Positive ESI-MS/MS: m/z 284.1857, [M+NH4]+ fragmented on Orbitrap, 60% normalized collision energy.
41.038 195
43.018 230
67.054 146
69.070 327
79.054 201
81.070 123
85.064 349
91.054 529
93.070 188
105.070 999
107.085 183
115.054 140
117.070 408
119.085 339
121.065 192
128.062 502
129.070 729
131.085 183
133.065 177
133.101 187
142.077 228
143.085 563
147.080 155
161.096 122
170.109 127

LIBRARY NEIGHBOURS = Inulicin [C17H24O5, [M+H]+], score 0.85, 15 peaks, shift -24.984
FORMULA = C15H22O4
DIAGNOSTIC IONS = 69.070 = prenyl cation
CLASS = Prenol lipids / Terpene lactones
SMILES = C=C1C(=O)OC2CC(C)=C(C(C)CCCO)C(O)C12
NAME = britannilactone
REPORTED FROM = Pentanema britannicum, Inula japonica
